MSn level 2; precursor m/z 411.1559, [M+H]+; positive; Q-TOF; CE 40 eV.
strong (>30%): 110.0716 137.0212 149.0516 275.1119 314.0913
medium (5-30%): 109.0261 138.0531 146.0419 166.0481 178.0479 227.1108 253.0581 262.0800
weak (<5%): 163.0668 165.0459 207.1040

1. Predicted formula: C18H18F4N6O
2. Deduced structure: CCc1nc(CN2CCC(c3nc(-c4cccc(F)c4)no3)(C(F)(F)F)C2)n[nH]1
